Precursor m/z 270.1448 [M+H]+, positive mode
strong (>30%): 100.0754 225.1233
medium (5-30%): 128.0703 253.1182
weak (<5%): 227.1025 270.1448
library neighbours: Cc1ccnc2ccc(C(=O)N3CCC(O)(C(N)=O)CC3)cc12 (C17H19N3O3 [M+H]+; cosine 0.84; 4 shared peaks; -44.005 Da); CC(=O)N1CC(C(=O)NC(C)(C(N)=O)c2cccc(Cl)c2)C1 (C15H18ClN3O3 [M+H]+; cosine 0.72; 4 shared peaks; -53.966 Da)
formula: C12H19N3O4
fragments: 253.1182 C12H17N2O4+, 225.1233 C11H17N2O3+, 128.0703 C6H10NO2+, 100.0754 C5H10NO+
neutral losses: H3N (ammonia) to 253.1182; CH3NO (formamide (or NH3 + CO)) to 225.1233
smiles: COC1CC(C(N)=O)N(C(=O)C2CC(=O)N(C)C2)C1
instrument: Orbitrap ID-X
collision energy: NCE 15%
